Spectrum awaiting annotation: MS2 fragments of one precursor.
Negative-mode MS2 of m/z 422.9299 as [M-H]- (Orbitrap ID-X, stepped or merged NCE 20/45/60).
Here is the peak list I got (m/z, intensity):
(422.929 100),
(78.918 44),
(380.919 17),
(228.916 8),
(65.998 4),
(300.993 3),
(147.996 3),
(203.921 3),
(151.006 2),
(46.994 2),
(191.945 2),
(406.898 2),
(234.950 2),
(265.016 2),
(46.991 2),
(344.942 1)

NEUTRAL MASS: 423.9381
PRECURSOR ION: C17H10BrCl2N2O2-
DIAGNOSTIC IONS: 78.918 = bromide
FORMULA: C17H11BrCl2N2O2
RDBE: 12
SMILES: CC(=O)c1c(Nc2ccc(Cl)cc2)[nH]c2c(Br)ccc(Cl)c2c1=O
